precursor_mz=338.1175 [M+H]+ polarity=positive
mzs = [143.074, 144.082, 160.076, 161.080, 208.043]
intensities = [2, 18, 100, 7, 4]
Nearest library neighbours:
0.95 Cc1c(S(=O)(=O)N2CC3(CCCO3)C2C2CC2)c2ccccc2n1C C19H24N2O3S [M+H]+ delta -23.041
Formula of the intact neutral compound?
C15H19N3O4S
Identify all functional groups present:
amide, sulfonamide, benzene ring, indole, morpholine
Enter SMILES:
Cc1c(S(=O)(=O)N2CCOCC2C(N)=O)c2ccccc2n1C
Instrument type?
Bruker timsTOF Pro 2
Energy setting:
40 eV
CCS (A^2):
166.5
